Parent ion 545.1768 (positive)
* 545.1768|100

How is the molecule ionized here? [M+H]+. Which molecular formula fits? C27H33N2O6S2+. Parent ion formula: C27H33N2O6S2+. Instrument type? Orbitrap ID-X. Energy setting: NCE 15%.
